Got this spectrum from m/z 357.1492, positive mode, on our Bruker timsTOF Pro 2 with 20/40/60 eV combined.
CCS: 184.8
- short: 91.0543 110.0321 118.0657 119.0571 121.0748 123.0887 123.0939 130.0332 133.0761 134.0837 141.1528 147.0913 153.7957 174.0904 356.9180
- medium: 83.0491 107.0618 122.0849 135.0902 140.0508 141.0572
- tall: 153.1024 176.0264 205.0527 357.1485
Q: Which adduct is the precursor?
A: [M+H]+
Q: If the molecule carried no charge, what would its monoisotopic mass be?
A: 356.1404
Q: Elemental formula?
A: C19H21ClN4O
Q: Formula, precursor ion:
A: C19H22ClN4O+
Q: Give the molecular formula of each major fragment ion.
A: 205.0527 C11H10ClN2+, 176.0264 C10H7ClN+, 153.1024 C8H13N2O+, 141.0572 C10H7N+, 140.0508 C10H6N+, 135.0902 C8H11N2+, 122.0849 C7H10N2+, 83.0491 C5H7O+
Q: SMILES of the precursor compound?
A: Cn1ccnc1C1OCCC1CNCc1cc(Cl)cc2cccnc12
